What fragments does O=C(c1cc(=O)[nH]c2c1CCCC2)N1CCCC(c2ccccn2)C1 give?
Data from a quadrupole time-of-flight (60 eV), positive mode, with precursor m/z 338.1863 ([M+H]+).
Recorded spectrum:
77.039:24[C6H5+] 79.055:23 80.050:15[C5H6N+] 91.055:14[C7H7+] 93.071:21 103.055:43[C8H7+] 118.066:13[C8H8N+] 120.081:100[C8H10N+] 130.066:57[C9H8N+] 133.053:14[C8H7NO+] 148.076:57[C9H10NO+] 176.071:39[C10H10NO2+]
CCS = 182.5
